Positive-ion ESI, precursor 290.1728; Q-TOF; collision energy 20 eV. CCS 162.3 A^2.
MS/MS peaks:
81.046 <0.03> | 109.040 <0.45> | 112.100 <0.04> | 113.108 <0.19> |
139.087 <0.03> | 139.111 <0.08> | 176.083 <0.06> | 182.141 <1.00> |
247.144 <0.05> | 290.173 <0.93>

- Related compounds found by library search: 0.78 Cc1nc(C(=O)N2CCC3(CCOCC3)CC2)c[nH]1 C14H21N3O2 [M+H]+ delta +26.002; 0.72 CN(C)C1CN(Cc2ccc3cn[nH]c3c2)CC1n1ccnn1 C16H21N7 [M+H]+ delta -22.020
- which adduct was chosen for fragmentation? [M+H]+
- Provide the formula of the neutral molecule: C13H19N7O
- Fragment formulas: 182.141 C8H16N5+; 113.108 C6H13N2+; 109.040 C5H5N2O+
- RDBE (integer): 8
- SMILES: CN(C)C1CN(C(=O)Cc2ncc[nH]2)CC1n1ccnn1
